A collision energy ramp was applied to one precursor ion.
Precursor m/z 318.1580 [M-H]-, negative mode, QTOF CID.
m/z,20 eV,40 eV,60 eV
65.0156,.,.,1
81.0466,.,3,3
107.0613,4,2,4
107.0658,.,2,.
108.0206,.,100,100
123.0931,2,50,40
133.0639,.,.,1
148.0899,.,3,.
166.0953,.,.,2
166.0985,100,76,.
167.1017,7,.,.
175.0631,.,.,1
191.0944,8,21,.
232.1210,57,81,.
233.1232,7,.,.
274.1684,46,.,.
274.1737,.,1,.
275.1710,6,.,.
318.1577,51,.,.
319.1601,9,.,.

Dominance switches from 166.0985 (C8H12N3O-) to 108.0206 (C4H2N3O-) across the collision energy range.
Main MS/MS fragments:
274.1684 C14H20N5O-, 232.1210 C11H14N5O-, 166.0985 C8H12N3O-, 123.0931 C7H11N2-, 108.0206 C4H2N3O-
Formula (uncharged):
C15H21N5O3
Report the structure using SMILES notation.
CC(C)(C)c1cc(C(=O)Nc2ccn(C(C)(C)C(=O)O)n2)[nH]n1
Known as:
2-[3-(3-tert-butyl-1H-pyrazole-5-amido)-1H-pyrazol-1-yl]-2-methylpropanoic acid
